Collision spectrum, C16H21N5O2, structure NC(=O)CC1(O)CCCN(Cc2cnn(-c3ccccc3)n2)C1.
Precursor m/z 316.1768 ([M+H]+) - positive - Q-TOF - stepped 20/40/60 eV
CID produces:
316.177	65
298.166	42
281.140	6
253.145	14
158.072	100
131.061	3
103.054	84
102.047	2
96.081	11
91.042	2
77.038	24
CCS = 176.3
